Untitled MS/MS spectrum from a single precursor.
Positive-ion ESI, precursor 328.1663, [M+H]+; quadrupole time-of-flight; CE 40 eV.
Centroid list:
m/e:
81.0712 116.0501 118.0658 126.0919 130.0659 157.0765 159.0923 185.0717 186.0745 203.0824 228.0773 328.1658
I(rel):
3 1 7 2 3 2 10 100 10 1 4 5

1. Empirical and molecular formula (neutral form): C18H21N3O3
2. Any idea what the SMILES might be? Cc1c(C(=O)NC2CCCCC2C(=O)O)cnn1-c1ccccc1
